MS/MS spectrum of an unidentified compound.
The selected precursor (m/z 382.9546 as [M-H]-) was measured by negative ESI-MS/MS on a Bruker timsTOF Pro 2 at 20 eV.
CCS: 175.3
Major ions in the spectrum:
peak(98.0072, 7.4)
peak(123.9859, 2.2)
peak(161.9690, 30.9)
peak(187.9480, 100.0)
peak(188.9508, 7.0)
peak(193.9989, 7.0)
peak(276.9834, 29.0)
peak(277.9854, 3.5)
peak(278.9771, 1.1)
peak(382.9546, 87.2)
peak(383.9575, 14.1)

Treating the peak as [M-H]- leaves a neutral of 382.9546 + 1.0073 = 383.9619 Da.
Mass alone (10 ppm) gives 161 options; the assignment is C12H8ClF3N2O3S2, error +0.5 ppm, RDBE 8.
Going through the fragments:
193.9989 C7H4ClF3N-, loss of C5H3NO3S2
187.9480 C5H2NO3S2-, loss of C7H5ClF3N
161.9690 C4H4NO2S2-, loss of C8H3ClF3NO
We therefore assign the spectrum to O=C(CS(=O)(=O)c1nccs1)Nc1ccc(Cl)c(C(F)(F)F)c1, a compound of formula C12H8ClF3N2O3S2.
